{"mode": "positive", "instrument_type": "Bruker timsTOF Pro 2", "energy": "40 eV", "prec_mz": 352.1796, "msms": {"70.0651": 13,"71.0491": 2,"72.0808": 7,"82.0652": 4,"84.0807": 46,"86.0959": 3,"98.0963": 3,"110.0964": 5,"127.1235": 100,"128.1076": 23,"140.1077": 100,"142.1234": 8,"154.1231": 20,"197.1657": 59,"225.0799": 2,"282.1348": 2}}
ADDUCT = [M+H]+
FORMULA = C18H26ClN3O2
PRECURSOR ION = C18H27ClN3O2+
FRAGMENTS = 197.1657 C11H21N2O+, 140.1077 C8H14NO+, 128.1076 C7H14NO+, 127.1235 C7H15N2+, 84.0807 C5H10N+
NAME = 2-(4-butanoyl-1,4-diazepan-1-yl)-N-(2-chlorophenyl)propanamide
SMILES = c1ccc(Cl)c(NC(=O)C(C)N2CCCN(C(=O)CCC)CC2)c1
